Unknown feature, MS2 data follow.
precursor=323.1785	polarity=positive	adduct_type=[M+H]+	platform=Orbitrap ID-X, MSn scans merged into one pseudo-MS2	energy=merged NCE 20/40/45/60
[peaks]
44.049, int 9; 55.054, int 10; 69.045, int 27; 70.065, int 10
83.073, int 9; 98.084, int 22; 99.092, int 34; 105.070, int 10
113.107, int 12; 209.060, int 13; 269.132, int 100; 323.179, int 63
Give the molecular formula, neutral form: C17H26N2O2S
Write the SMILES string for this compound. Cc1ccc(S(=O)(=O)N2CCCN(C3CCC3)CC2)cc1C
